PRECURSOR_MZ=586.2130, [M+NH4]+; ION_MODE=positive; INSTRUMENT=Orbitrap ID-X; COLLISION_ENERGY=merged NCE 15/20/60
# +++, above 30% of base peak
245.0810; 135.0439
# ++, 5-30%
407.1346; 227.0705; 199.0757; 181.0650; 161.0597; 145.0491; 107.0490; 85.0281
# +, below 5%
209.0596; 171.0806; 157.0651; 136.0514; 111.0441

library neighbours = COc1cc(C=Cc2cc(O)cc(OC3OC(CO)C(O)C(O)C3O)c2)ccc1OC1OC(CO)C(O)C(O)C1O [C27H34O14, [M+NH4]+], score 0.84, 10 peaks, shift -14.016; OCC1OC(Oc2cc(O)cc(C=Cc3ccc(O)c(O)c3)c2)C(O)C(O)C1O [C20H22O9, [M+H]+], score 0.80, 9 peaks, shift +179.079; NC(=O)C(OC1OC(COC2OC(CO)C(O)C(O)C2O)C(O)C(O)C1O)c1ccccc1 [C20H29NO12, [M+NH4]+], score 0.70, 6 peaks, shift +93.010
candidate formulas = C26H32O14 (-0.1 ppm), C18H30FN8O10P (-2.6 ppm), C19H28F3N8O7P (+3.7 ppm), C25H36Cl2F6OS (+4.2 ppm); 346 CHNOPSFCl formulas within 5 ppm
formula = C26H32O14
smiles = c1(C=Cc2ccc(OC3OC(CO)C(O)C(O)C3O)cc2O)cc(O)cc(OC2OC(CO)C(O)C(O)C2O)c1
name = Mulberroside A
